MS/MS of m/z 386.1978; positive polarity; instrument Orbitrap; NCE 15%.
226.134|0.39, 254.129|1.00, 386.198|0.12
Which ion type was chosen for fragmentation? [M+H]+. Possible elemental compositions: C23H23N5O (+0.7 ppm), C16H33Cl2N3O3 (+1.6 ppm), C12H26ClF2N9O (-3.0 ppm); 32 CHNOPSFCl formulas within 5 ppm. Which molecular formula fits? C23H23N5O. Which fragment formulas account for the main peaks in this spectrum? 254.129 C15H16N3O+; 226.134 C14H16N3+. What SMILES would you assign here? Cc1cc(C)nc(NC(Cc2ccccc2)C(=O)Nc2cccc3[nH]ccc23)n1.
